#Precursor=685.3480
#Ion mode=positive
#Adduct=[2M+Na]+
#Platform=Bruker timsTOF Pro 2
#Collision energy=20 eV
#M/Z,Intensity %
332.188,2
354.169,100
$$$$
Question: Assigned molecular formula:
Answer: C19H25NO4
Question: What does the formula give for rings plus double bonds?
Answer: 8
